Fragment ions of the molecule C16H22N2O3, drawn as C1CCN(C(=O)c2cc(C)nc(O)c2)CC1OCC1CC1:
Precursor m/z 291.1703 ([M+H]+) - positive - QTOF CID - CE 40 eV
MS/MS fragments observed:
strong (>30%): 237.1234 136.0409 [C7H6NO2+] 108.0433
weak (<5%): 163.1229 [C10H15N2+] 124.0337
CCS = 245.0
